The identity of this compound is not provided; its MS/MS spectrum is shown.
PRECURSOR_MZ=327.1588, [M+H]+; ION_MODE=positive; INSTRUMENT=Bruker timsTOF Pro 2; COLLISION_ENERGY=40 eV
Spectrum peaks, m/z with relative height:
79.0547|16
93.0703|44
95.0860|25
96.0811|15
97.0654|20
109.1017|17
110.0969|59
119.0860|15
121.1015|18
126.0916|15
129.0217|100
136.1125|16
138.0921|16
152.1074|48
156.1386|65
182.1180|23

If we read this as [M+H]+, the neutral should be 327.1588 - 1.0073 = 326.1515 Da.
My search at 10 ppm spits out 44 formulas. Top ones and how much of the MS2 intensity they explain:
C15H23ClN4O2 +1.7 ppm, 100%
C14H23N4O3P +2.3 ppm, 100%
C13H22N6O2S -3.0 ppm, 100%
C13H19FN6O3 +3.9 ppm, 100%
C16H18N6O2 +7.4 ppm, 100%
Coverage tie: C15H23ClN4O2 and C16H18N6O2. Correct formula C15H23ClN4O2, mass error +1.7 ppm, RDBE 6.
Which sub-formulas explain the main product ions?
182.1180 C10H16NO2+, loss of C5H8ClN3
156.1386 C9H18NO+, loss of C6H6ClN3O
152.1074 C9H14NO+, loss of C6H10ClN3O
129.0217 C5H6ClN2+, loss of C10H18N2O2
110.0969 C7H12N+, loss of C8H12ClN3O2
95.0860 C7H11+, loss of C8H13ClN4O2
93.0703 C7H9+, loss of C8H15ClN4O2
Which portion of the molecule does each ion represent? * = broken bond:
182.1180 *C(=O)N1CCCC2(CCOCC2)C1
156.1386 *N1CCCC2(CCOCC2)C1
152.1074 *N1CCCC2(CCOCC2)C1
129.0217 *Cc1nn(C)cc1Cl
Pretty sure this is N-[(4-chloro-1-methyl-1H-pyrazol-3-yl)methyl]-9-oxa-2-azaspiro[5.5]undecane-2-carboxamide, C15H23ClN4O2, SMILES Cn1cc(Cl)c(CNC(=O)N2CCCC3(CCOCC3)C2)n1.
